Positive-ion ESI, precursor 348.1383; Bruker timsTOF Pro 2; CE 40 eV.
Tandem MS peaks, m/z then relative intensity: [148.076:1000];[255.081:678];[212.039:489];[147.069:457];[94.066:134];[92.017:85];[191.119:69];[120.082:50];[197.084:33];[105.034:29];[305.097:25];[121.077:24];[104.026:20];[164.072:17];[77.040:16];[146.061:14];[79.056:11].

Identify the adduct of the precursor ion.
[M+H]+
Uncharged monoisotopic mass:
347.1304
Ion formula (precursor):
C17H22N3O3S+
MS2 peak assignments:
255.081 C11H15N2O3S+, 212.039 C9H10NO3S+, 148.076 C9H10NO+
Calculated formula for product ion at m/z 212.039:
C9H10NO3S+
Mass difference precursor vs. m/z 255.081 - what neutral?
C6H7N
State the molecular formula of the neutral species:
C17H21N3O3S
Enter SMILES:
CC1c2cccn2CCN1C(=O)c1ccc(S(=O)(=O)N(C)C)cc1
Compound:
N,N-dimethyl-4-{1-methyl-1H,2H,3H,4H-pyrrolo[1,2-a]pyrazine-2-carbonyl}benzene-1-sulfonamide
